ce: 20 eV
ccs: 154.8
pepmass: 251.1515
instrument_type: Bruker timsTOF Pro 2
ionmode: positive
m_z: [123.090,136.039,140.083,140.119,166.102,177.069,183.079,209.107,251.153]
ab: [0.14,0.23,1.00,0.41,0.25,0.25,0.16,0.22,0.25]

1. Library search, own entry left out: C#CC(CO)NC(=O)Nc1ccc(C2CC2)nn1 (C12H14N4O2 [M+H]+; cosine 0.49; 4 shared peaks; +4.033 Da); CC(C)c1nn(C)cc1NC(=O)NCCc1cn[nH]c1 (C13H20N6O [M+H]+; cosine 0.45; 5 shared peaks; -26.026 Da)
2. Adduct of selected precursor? [M+H]+
3. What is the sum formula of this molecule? C12H18N4O2
4. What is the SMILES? CC(NC(=O)NCc1noc(C2CC2)n1)C1CC1
5. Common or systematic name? 1-[(5-cyclopropyl-1,2,4-oxadiazol-3-yl)methyl]-3-[(1S)-1-cyclopropylethyl]urea
